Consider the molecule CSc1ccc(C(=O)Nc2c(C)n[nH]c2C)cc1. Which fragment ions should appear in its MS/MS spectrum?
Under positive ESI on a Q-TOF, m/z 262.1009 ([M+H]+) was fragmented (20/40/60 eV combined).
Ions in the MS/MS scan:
strong (>30%): 151.0217 262.1014
medium (5-30%): 77.0388 79.0546 108.0034 123.0268 153.0189
weak (<5%): 95.0607 97.0113 125.0428 135.9982 138.0668
